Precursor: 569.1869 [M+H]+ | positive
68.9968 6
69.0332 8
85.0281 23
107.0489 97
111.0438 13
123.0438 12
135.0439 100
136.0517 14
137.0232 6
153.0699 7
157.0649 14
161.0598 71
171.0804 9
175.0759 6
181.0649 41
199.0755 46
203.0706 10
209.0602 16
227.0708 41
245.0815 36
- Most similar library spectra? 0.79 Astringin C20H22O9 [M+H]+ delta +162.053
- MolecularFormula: C26H32O14
- Molecular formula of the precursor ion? C26H33O14+
- How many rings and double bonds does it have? 11
- NP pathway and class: Shikimates and Phenylpropanoids; Stilbenoids; Monomeric stilbenes
- Groups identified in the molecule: phenol; alcohol; glycoside; benzene ring
- Connectivity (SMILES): C1(CO)OC(Oc2ccc(C=Cc3cc(O)cc(OC4OC(CO)C(O)C(O)C4O)c3)c(O)c2)C(O)C(O)C1O
- Common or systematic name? Mulberroside A
- Family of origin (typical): Moraceae
- Instrument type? Orbitrap ID-X
- Collision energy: NCE 60
